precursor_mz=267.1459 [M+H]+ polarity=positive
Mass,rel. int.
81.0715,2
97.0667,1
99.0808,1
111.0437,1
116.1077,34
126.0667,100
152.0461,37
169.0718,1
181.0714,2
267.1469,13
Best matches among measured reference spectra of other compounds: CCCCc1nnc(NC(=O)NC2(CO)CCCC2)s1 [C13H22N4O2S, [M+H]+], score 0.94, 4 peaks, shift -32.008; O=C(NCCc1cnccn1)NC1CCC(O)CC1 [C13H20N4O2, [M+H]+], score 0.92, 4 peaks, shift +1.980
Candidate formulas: C12H18N4O3 (+2.8 ppm), C11H22O7 (+7.8 ppm), C12H21ClF2N2 (+9.4 ppm); 12 CHNOPSFCl formulas within 10 ppm
What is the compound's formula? C12H18N4O3
Which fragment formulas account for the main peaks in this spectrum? 152.0461 C6H6N3O2+, 126.0667 C5H8N3O+, 116.1077 C6H14NO+
functional_groups: methoxy; urea; pyrimidine
Elucidated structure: COc1cncnc1NC(=O)NCC1(C)CCOC1
MS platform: Bruker timsTOF Pro 2
Which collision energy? 20 eV
Collision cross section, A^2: 212.4
